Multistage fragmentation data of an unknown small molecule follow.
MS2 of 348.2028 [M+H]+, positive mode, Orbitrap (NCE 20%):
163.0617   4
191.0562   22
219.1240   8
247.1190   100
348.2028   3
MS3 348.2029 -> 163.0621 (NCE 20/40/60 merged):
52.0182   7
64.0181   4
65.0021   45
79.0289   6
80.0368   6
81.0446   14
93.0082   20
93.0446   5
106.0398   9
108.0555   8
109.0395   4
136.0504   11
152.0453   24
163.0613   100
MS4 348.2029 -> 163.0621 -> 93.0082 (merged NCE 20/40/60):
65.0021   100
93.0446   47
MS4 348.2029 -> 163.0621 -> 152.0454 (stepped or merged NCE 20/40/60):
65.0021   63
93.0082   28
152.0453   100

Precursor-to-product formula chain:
C17H26N5O3+ -(C10H19NO2)-> C7H7N4O+
formula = C17H25N5O3
smiles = Cc1nn(CC(=O)NCC2CCCO2)c(=O)c2c1cnn2C(C)(C)C
